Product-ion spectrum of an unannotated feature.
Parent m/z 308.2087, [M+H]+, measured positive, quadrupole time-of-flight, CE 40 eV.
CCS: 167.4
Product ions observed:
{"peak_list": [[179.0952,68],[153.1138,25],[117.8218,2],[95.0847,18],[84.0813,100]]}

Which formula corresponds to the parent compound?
C15H25N5O2
Predicted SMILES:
CC1(C)CCC(CNC(=O)N2CCCC(n3cncn3)C2)O1
